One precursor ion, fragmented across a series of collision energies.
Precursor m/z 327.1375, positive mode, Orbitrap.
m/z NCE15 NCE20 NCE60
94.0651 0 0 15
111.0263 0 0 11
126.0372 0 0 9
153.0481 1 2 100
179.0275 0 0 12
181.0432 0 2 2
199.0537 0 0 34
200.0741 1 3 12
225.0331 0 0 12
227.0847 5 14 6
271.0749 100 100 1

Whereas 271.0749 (C11H15N2O4S+) is the most intense fragment under gentle conditions, 153.0481 (C7H9N2S+) prevails under harsh ones.
Which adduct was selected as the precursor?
[M+H]+
Candidate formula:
C15H22N2O4S
Proposed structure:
CCOC(=O)C1CCc2nc(NC(=O)OC(C)(C)C)sc2C1
